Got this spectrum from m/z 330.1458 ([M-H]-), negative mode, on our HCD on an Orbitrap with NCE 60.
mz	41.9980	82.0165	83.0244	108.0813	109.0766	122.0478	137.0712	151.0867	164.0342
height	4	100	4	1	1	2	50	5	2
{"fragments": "41.9980 CNO-", "diagnostic_ions": "41.9980 = cyanate", "formula": "C17H21N3O4", "smiles": "COc1cc(NC(=O)Cn2cnc(C(C)C)cc2=O)cc(OC)c1"}
